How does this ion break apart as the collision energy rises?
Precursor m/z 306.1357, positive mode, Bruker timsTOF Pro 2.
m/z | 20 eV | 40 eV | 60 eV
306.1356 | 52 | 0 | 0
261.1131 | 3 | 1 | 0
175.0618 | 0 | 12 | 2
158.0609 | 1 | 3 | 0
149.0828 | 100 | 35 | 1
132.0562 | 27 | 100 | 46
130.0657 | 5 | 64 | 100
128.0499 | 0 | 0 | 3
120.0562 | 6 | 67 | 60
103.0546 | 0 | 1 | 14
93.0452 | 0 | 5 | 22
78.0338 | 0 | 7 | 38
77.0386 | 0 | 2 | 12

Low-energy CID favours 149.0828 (C7H9N4+), whereas high-energy CID favours 130.0657 (C9H8N+).
Question: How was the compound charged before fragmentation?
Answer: [M+H]+
Question: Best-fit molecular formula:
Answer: C17H15N5O
Question: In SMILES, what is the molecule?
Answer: O=C(Cc1c[nH]c2ccccc12)NCc1nnc2ccccn12
